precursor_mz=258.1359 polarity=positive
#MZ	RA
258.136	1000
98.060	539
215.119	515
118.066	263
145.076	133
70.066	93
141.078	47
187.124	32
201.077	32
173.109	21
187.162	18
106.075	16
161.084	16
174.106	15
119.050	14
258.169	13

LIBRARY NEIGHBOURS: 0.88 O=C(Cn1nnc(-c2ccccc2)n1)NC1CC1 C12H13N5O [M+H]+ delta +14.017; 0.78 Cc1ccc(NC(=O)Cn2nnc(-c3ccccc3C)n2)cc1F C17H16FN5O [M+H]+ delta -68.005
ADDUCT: [M+H]+
FORMULA: C13H15N5O
SMILES: N(C(=O)Cn1nnc(-c2ccc(C)cc2)n1)C1CC1
INSTRUMENT: Bruker timsTOF Pro 2
COLLISION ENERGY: 20 eV
CCS: 162.3
